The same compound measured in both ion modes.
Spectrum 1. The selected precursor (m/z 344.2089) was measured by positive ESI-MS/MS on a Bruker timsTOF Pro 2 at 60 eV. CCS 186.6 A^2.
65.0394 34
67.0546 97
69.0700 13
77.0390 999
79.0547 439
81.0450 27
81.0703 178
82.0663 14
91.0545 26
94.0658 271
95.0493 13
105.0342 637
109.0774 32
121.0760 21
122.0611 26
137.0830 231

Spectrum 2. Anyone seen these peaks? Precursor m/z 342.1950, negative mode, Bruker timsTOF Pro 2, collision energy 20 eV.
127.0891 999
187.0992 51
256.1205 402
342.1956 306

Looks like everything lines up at 343.2016 from 344.2089 as [M+H]+, 343.2023 from 342.1950 as [M-H]- neutral.
Formula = C18H25N5O2
Fragments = from the [M+H]+ precursor, 137.0830 C6H9N4+, 105.0342 C7H5O+, 94.0658 C6H8N+, 79.0547 C6H7+, 77.0390 C6H5+
Smiles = C1CCCC1(NC(=O)c1ccccc1)c1nnn(CCC(C)(C)O)n1
